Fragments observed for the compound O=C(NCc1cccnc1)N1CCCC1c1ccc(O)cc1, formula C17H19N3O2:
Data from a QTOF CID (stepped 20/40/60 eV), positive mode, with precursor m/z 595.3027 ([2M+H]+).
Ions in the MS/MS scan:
strong (>30%): 298.1551 [C17H20N3O2+]
medium (5-30%): 135.0555 [C7H7N2O+] 147.0795 [C10H11O+] 164.1073 [C10H14NO+]
